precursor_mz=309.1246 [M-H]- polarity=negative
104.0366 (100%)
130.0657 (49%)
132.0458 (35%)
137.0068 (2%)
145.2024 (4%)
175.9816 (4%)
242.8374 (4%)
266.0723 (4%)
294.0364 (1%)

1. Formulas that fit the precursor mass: C18H18N2O3 (+0.4 ppm), C14H14N8O (+9.1 ppm), C14H24ClFO4 (-9.2 ppm); 41 CHNOPSFCl formulas within 10 ppm
2. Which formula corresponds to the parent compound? C18H18N2O3
3. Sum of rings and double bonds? 11
4. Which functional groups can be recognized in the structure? carboxylic acid, amide, benzene ring, pyridine
5. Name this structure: 5-(1,2,3,4,5,6-hexahydro-1-benzazocine-1-carbonyl)pyridine-3-carboxylic acid
6. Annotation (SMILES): O=C(O)c1cncc(C(=O)N2CCCCCc3ccccc32)c1
7. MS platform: Bruker timsTOF Pro 2
8. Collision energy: 60 eV
9. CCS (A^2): 197.1
